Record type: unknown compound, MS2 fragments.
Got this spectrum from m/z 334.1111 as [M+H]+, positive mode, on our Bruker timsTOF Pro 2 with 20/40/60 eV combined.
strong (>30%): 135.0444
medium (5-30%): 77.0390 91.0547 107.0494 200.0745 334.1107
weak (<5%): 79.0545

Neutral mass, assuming [M+H]+: 334.1111 - 1.0073 = 333.1038 Da.
Formula: C17H19NO4S, +1.0 ppm, RDBE 9 (one of 66 candidates at 10 ppm).
Can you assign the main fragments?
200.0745 C9H14NO2S+, loss of C8H6O2
135.0444 C8H7O2+, loss of C9H13NO2S
107.0494 C7H7O+, loss of C10H13NO3S
91.0547 C7H7+, loss of C10H13NO4S; benzyl/tropylium
77.0390 C6H5+, loss of C11H15NO4S; phenyl
The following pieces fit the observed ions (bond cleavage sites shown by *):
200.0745 *NCCS(=O)(=O)Cc1ccccc1
135.0444 *C(=O)c1cc(C)ccc1O
107.0494 *c1cc(C)ccc1O
91.0547 *Cc1ccccc1
Result: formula C17H19NO4S, SMILES Cc1ccc(O)c(C(=O)NCCS(=O)(=O)Cc2ccccc2)c1
